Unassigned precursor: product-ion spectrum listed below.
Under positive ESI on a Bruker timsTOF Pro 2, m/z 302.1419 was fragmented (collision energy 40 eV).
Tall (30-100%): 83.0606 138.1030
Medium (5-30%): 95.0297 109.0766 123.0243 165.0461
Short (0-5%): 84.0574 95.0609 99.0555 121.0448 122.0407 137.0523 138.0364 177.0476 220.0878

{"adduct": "[M+H]+", "precursor_ion": "C15H17FN5O+", "fragments": "165.0461 C8H6FN2O+; 138.1030 C7H12N3+; 95.0609 C5H7N2+; 95.0297 C6H4F+; 83.0606 C4H7N2+", "formula": "C15H16FN5O", "rdbe": "10", "groups": "secondary amine, benzene ring, pyrazole, aryl fluoride", "smiles": "Cc1cnn(CCNCc2nnc(-c3ccc(F)cc3)o2)c1"}
